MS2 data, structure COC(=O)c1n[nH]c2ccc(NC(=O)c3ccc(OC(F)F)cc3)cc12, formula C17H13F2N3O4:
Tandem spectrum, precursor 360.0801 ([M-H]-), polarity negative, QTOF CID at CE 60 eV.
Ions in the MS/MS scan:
mz,intensity
104.0364,11
126.0305,12
131.0255,100
131.0477,33
156.0196,13
158.0354,76
161.0428,12
174.0190,76
175.0281,24
175.0385,12
189.0527,81
198.0365,10
204.0435,11
207.0705,21
236.0585,11
273.0454,17
